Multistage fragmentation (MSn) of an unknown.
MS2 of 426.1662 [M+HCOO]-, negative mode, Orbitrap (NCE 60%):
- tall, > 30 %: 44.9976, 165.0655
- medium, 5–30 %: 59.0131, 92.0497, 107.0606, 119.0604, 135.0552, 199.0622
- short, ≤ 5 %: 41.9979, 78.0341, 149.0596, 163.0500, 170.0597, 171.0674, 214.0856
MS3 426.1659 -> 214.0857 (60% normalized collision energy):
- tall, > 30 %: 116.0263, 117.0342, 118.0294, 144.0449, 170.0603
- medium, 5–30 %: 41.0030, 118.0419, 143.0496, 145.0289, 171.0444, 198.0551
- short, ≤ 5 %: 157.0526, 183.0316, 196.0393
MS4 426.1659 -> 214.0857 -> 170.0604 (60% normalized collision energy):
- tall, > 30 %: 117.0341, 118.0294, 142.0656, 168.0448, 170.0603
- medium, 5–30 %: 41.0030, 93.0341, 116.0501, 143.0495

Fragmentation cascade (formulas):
C22H24N3O6- -(C9H12N2O4)-> C13H12NO2- -(C2H4O)-> C11H8NO-
- Empirical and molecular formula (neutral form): C21H23N3O4
- Tentative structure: COc1ccc(C2C(C(=O)NCc3ccncc3)OCC(=O)N2C2CC2)cc1
